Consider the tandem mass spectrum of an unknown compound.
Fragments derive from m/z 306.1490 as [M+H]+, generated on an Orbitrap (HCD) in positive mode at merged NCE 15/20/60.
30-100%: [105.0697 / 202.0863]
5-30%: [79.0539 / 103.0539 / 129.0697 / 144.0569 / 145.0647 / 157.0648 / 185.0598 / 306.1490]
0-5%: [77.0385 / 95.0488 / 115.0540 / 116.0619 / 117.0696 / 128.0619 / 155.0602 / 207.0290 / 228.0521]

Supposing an [M+H]+ ion, M works out to 306.1490 - 1.0073 = 305.1417 Da.
15 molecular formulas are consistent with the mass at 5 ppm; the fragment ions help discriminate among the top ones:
C20H19NO2 +0.5 ppm, 98%
C10H17F2N7O2 +1.8 ppm, 88%
C7H18F3N7O3 -2.0 ppm, 90%
C17H20FNO3 -3.3 ppm, 98%
Equal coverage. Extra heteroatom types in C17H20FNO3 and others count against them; C20H19NO2 stands (+0.5 ppm, RDBE 12).
Fragment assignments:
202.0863 C12H12NO2+, loss of C8H8
185.0598 C12H9O2+, loss of C8H11N
157.0648 C11H9O+, loss of C9H11NO
129.0697 C10H9+, loss of C10H11NO2
105.0697 C8H9+, loss of C12H11NO2
Substructure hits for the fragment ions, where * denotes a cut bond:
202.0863 *NC(=O)COc1cccc2ccccc12
185.0598 *C(=O)COc1cccc2ccccc12
157.0648 *COc1cccc2ccccc12
129.0697 *c1cccc2ccccc12
Confirmed: CC(NC(=O)COc1cccc2ccccc12)c1ccccc1 (C20H19NO2).
